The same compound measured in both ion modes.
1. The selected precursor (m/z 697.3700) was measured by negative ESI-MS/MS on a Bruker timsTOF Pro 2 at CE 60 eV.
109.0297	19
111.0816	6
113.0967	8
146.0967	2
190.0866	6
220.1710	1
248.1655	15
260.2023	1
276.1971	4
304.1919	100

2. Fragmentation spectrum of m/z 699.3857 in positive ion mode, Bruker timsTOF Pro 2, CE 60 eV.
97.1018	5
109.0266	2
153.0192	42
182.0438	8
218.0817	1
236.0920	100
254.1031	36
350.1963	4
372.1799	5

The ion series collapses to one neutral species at 349.1886 from 697.3700 as [2M-H]-, 349.1892 from 699.3857 as [2M+H]+.
Formula	C19H27NO5
Fragments	from the [2M-H]- precursor, 304.1919 C18H26NO3-, 248.1655 C15H22NO2-, 113.0967 C7H13O-, 111.0816 C7H11O-, 109.0297 C6H5O2-
Smiles	Cc1cc(C(=O)N2CCC(OC3CCC(C)CC3)CC2)oc1C(=O)O
